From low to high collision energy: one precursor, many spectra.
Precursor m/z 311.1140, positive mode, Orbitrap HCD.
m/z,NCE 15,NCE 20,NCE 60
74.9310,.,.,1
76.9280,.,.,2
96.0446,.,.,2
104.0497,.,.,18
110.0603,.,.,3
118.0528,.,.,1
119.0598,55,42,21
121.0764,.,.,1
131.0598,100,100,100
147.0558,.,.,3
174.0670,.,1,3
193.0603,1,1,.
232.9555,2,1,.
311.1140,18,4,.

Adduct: [M+H]+
Fragments: 131.0598 C8H7N2+, 119.0598 C7H7N2+, 104.0497 C7H6N+
Formula: C16H14N4O3
Smiles: O=C(NCc1cnn2ccccc12)Nc1ccc2c(c1)OCO2
